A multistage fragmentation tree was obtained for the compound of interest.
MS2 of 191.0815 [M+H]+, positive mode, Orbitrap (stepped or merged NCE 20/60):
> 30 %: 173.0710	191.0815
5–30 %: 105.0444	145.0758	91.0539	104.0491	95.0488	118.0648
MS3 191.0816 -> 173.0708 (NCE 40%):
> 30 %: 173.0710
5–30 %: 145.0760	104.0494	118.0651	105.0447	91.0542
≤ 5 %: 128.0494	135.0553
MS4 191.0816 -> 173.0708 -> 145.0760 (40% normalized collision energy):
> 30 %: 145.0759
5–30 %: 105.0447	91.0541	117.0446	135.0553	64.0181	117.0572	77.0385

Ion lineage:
C10H11N2O2+ -(H2O)-> C10H9N2O+ -(CO)-> C9H9N2+
- Molecular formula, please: C10H10N2O2
- Structure, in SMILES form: Cc1cc(C)n2ccc(C(=O)O)c2n1
